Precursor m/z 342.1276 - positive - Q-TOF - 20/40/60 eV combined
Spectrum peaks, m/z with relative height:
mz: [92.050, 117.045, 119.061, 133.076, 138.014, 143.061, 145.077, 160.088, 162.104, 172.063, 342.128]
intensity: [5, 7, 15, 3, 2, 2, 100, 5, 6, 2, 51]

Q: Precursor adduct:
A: [M+H]+
Q: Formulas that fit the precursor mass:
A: C12H25Cl2N5S (-1.3 ppm), C18H19N3O2S (+1.5 ppm), C15H17F2N3O4 (+4.7 ppm), C15H20ClF4NO (+9.9 ppm); 65 CHNOPSFCl formulas within 10 ppm
Q: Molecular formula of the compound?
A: C18H19N3O2S
Q: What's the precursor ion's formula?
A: C18H20N3O2S+
Q: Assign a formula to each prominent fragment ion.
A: 145.077 C9H9N2+, 119.061 C7H7N2+, 117.045 C7H5N2+
Q: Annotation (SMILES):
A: COc1cccc(SCC(=O)NCc2cn3c(C)cccc3n2)c1
Q: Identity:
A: 2-[(3-methoxyphenyl)sulfanyl]-N-({5-methylimidazo[1,2-a]pyridin-2-yl}methyl)acetamide
